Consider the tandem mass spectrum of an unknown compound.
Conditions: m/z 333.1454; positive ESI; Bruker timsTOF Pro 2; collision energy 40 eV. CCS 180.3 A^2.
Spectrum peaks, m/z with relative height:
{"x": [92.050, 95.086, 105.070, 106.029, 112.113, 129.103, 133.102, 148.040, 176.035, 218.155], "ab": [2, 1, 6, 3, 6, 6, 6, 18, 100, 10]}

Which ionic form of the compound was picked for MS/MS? [M+H]+. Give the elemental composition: C17H20N2O5. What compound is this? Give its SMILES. c12ccc(C(=O)NC3(C(=O)O)CCC(C)CC3)cc1NC(=O)CO2. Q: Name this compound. 4-methyl-1-(3-oxo-3,4-dihydro-2H-1,4-benzoxazine-6-amido)cyclohexane-1-carboxylic acid.
